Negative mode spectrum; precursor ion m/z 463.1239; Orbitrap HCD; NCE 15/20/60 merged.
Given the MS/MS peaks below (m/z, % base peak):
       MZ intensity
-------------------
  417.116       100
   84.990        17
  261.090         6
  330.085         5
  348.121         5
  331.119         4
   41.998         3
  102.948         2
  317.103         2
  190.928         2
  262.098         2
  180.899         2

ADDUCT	[M+HCOO]-
NEUTRAL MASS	418.1253
FORMULA	C20H17F3N4O3
CLASS	Pyrimidines and pyrimidine derivatives
SMILES	O=C(NCCO)c1cccc(-c2cc(Nc3ccc(OC(F)(F)F)cc3)ncn2)c1
NAME	GNF-5
